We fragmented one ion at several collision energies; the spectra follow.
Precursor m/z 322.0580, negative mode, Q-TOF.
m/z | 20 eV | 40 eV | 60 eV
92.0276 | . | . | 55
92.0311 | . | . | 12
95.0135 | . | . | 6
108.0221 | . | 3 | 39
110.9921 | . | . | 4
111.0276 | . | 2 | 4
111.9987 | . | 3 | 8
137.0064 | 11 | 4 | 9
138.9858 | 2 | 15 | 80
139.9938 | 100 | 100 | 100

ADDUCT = [M-H]-
FRAGMENTS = 139.9938 C6H4O2S-; 138.9858 C6H3O2S-; 137.0064 C7H5OS-; 92.0276 C6H4O-
FORMULA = C15H17NO3S2
SMILES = CCc1ccc(CNC(=O)CS(=O)c2ccc(O)cc2)s1
